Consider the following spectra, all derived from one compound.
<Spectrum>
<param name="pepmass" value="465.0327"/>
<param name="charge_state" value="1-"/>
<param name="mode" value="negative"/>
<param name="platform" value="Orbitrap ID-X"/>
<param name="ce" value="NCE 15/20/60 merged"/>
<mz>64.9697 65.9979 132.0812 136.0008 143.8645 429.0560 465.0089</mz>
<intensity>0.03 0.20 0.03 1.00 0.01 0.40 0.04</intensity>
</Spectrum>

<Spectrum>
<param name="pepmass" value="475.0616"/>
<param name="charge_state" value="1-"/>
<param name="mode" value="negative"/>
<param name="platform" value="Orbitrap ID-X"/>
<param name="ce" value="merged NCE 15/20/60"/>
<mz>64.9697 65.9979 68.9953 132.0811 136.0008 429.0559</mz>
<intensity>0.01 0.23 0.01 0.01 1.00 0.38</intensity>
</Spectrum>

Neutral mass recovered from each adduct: 430.0633 from 465.0327 as [M+Cl]-; 430.0634 from 475.0616 as [M+HCOO]-.
What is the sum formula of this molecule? C18H17F3N2O3S2
Write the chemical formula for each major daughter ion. from the [M+HCOO]- precursor, 429.0559 C18H16F3N2O3S2-, 65.9979 C3NO-
SMILES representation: Cc1sc(-c2cc(C(F)(F)F)on2)cc1S(=O)(=O)NCC(C)c1ccccc1
